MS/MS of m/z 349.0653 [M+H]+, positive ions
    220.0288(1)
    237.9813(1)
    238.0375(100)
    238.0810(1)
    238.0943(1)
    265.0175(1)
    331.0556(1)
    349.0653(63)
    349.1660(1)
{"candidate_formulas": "C11H16F3O7P (-1.6 ppm), C16H11ClF2N4O (-2.6 ppm), C17H14FO5P (+5.0 ppm); 66 CHNOPSFCl formulas within 5 ppm", "formula": "C16H11ClF2N4O", "smiles": "Cc1nc(C(=O)Nc2cc(F)cc(F)c2)nn1-c1cccc(Cl)c1", "instrument": "Orbitrap ID-X", "collision_energy": "NCE 20%"}
